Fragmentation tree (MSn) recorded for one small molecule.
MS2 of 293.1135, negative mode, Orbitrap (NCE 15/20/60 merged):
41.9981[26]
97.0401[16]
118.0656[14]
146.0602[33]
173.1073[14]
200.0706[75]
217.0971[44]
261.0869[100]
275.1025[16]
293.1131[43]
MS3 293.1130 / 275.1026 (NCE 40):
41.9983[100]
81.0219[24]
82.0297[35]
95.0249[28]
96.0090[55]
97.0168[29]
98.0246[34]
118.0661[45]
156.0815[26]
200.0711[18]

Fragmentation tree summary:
C14H17N2O5-, minus H2O gives C14H15N2O4-
Q: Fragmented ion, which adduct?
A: [M-H]-
Q: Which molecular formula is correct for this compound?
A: C14H18N2O5
Q: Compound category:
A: Amino acids, peptides, and analogues
Q: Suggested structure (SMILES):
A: COC(=O)C(Cc1ccccc1)NC(=O)C(N)CC(=O)O
Q: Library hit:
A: aspartame
